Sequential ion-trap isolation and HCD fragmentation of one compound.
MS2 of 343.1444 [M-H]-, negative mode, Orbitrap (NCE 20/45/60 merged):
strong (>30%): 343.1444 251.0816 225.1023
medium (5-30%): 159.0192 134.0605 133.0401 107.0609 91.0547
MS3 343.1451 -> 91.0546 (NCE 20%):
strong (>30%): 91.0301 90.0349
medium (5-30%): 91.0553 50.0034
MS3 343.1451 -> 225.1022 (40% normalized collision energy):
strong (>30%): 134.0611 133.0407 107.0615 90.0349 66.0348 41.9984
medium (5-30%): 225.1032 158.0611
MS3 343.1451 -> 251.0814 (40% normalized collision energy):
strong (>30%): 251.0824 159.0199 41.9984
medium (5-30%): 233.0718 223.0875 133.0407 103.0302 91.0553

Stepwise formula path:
C22H19N2O2- -(C15H12N2O2)-> C7H7-
C22H19N2O2- -(C8H6O)-> C14H13N2O-
C22H19N2O2- -(C7H8)-> C15H11N2O2-
Question: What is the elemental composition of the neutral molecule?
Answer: C22H20N2O2
Question: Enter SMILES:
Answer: Cc1ccc(NC(=O)c2cccc(NC(=O)Cc3ccccc3)c2)cc1
Question: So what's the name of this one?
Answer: N-(4-methylphenyl)-3-[(phenylacetyl)amino]benzamide
